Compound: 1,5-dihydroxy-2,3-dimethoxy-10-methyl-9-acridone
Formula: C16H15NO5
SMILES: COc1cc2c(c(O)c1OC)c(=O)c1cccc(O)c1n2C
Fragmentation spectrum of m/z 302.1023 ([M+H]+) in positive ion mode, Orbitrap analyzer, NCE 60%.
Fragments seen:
|Peak m/z|Rel. Int.|Annotation|
|---|---|---|
|272.055|100|C14H10NO5+|
|244.061|72|C13H10NO4+|
|226.050|42|C13H8NO3+|
|270.040|38||
|268.060|23|C15H10NO4+|
|240.066|16|C14H10NO3+|
|198.055|15||
|269.068|13|C15H11NO4+|
|239.058|13|C14H9NO3+|
|243.053|12|C13H9NO4+|
|212.071|12|C13H10NO2+|
|241.073|11|C14H11NO3+|
|238.050|10|C14H8NO3+|
|254.045|8|C14H8NO4+|
|202.050|8||
|214.050|7||
